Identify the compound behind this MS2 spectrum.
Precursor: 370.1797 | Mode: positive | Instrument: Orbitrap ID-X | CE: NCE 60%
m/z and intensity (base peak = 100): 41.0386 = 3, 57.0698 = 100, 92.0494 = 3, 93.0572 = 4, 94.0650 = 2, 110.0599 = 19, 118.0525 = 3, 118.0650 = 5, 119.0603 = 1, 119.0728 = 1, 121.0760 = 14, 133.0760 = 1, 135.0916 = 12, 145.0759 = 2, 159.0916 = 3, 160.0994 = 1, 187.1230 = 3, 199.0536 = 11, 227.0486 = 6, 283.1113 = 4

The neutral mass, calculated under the [M+H]+ assumption, is 370.1797 - 1.0073 = 369.1724 Da.
33 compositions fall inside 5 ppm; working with C17H27N3O4S (+0.5 ppm; RDBE 6).
Interpreting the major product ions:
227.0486 C9H11N2O3S+, loss of C8H17NO
199.0536 C8H11N2O2S+, loss of C9H17NO2
135.0916 C8H11N2+, loss of C9H17NO4S
121.0760 C7H9N2+, loss of C10H19NO4S
118.0650 C8H8N+, loss of C9H20N2O4S
110.0599 C6H8NO+, loss of C11H20N2O3S
57.0698 C4H9+, loss of C13H19N3O4S; butyl cation
Assign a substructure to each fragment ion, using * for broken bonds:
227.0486 *C(=O)N(CCS(*)(=O)=O)Cc1ccccn1
199.0536 *N(CCS(*)(=O)=O)Cc1ccccn1
135.0916 *CCN(*)Cc1ccccn1
121.0760 *CN(*)Cc1ccccn1
This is 2,2-dimethyl-N-[2-(4-morpholinylsulfonyl)ethyl]-N-(2-pyridinylmethyl)propanamide (C17H27N3O4S): CC(C)(C)C(=O)N(CCS(=O)(=O)N1CCOCC1)Cc1ccccn1
